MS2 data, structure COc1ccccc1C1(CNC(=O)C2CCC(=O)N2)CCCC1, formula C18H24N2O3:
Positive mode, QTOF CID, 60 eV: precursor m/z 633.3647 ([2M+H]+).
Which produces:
# HIGH [> 30 %]
84.045 [C4H6NO+]; 121.065 [C8H9O+]; 129.067 [C5H9N2O2+]
# MID [5–30 %]
81.070 [C6H9+]; 91.054 [C7H7+]; 98.097 [C6H12N+]; 189.128 [C13H17O+]; 209.130 [C11H17N2O2+]
Ion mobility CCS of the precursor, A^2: 245.3
